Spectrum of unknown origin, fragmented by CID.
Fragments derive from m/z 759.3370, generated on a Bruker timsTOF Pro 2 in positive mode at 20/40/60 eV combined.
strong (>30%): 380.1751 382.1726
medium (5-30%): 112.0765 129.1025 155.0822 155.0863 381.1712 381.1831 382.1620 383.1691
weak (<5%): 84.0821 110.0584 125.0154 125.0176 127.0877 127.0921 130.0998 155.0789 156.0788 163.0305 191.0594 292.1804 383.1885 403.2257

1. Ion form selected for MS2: [2M+H]+
2. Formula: C19H26ClN3O3
3. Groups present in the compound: amide; urea; benzene ring; piperidine; aryl chloride
4. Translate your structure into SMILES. NC(=O)C1CCN(C(=O)NCC2(c3cccc(Cl)c3)CCOCC2)CC1
